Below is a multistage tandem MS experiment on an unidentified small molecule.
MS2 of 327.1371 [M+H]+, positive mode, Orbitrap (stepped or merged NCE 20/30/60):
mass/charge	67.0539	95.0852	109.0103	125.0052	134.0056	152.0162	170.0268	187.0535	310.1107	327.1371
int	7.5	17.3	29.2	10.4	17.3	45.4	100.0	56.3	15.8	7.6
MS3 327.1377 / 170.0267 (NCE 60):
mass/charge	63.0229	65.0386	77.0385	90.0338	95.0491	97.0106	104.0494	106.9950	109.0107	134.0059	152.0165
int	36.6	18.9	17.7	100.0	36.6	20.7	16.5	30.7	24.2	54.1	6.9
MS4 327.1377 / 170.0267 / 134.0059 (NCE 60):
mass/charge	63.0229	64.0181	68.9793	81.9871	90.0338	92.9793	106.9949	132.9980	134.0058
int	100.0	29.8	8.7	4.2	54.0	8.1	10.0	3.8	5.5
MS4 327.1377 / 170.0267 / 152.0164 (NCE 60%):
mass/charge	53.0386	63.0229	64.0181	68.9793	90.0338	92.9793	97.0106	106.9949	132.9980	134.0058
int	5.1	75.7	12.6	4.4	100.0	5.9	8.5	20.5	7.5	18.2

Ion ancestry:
C15H23N2O4S+, minus C8H15NO2 gives C7H8NO2S+, minus H4O2 gives C7H4NS+
C15H23N2O4S+, minus C8H15NO2 gives C7H8NO2S+, minus H2O gives C7H6NOS+
Question: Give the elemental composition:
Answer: C15H22N2O4S
Question: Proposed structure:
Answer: O=S(N)(=O)c1ccccc1CNC(=O)C(O)C1CCCCC1
